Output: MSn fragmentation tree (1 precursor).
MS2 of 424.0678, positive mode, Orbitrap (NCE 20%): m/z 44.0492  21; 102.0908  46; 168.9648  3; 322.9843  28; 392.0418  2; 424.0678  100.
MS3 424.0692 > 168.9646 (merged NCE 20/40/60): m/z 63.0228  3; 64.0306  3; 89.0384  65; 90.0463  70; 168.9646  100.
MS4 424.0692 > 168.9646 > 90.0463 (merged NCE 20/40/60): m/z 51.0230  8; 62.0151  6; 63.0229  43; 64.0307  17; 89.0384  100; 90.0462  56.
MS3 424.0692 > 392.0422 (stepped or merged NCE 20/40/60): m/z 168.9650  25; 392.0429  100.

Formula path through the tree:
C18H23BrN3O2S+ -(C11H17N3O2S)-> C7H6Br+ -(Br)-> C7H6+
C18H23BrN3O2S+ -(CH4O)-> C17H19BrN3OS+
- Which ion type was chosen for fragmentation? [M+H]+
- Which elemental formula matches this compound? C18H22BrN3O2S
- Best-matching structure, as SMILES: COCCCN1CCc2[nH]c(SCc3cccc(Br)c3)nc(=O)c2C1
